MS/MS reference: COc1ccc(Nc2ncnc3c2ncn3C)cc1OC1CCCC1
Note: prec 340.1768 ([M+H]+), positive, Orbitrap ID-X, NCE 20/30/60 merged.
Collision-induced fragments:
mz,intensity,formula
272.1141,100,C13H14N5O2+
256.0829,59,C12H10N5O2+
340.1768,54,C18H22N5O2+
257.0905,13,C12H11N5O2+
200.0930,9,
212.0931,7,C11H10N5+
240.0880,7,C12H10N5O+
95.0490,4,C6H7O+
